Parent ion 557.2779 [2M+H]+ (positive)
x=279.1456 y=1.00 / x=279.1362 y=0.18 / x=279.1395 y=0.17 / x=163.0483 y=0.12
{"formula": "C11H17F3N4O", "instrument": "Bruker timsTOF Pro 2", "collision_energy": "20 eV", "ccs": "223.0"}
